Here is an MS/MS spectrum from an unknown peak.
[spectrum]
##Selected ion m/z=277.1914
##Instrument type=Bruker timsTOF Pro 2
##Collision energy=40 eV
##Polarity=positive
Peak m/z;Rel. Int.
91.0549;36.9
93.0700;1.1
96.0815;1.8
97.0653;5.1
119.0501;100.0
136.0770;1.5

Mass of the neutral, [M+H]+ basis: 277.1914 - 1.0073 = 276.1841 Da
Within 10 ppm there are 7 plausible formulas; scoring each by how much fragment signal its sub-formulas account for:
C9H24N8S -1.2 ppm, 75%
C16H24N2O2 +1.3 ppm, 100%
C13H25FN2O3 -2.9 ppm, 99%
Best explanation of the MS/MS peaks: C16H24N2O2 (+1.3 ppm, RDBE 6).
Given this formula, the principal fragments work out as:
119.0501 C8H7O+, loss of C8H18N2O
97.0653 C6H9O+, loss of C10H16N2O
91.0549 C7H7+, loss of C9H18N2O2
Likely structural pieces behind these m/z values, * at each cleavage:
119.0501 *C(=O)c1ccccc1C
97.0653 *CC1(*)CCOCC1
91.0549 *c1ccccc1C
The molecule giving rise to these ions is c1cccc(C)c1C(=O)NCC1(N(C)C)CCOCC1 (C16H24N2O2).
